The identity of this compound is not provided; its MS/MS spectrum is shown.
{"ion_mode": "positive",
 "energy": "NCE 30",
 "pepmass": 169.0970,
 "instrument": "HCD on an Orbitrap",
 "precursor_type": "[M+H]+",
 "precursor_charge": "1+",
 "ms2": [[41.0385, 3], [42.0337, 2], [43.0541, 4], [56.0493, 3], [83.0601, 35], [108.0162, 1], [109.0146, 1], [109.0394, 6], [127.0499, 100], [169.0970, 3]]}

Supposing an [M+H]+ ion, M works out to 169.0970 - 1.0073 = 168.0897 Da.
Formula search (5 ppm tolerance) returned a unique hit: C8H12N2O2 [-0.9 ppm; RDBE 4].
The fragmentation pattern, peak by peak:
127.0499 C5H7N2O2+, loss of propene (C3H6)
109.0394 C5H5N2O+, loss of C3H8O
83.0601 C4H7N2+, loss of C4H6O2
43.0541 C3H7+, loss of C5H6N2O2
41.0385 C3H5+, loss of C5H8N2O2
Here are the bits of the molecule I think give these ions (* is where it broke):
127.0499 *n1cc(C(=O)O)c(C)n1
109.0394 *C(=O)c1cn(*)nc1C
83.0601 *c1cn(*)nc1C
Record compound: 1-Isopropyl-3-methyl-1H-pyrazole-4-carboxylic acid [C8H12N2O2] O=C(O)c1cn(C(C)C)nc1C
